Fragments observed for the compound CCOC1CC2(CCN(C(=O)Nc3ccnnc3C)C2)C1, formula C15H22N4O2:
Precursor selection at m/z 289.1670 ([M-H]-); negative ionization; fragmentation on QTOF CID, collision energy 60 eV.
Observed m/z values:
108.057;999 = C5H6N3-,134.036;405 = C6H4N3O-,118.039;59 = C6H4N3-,65.998;43 = C3NO-,78.036;35 = C5H4N-,106.066;32 = C7H8N-,65.014;23 = C3HN2-
CCS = 179.8
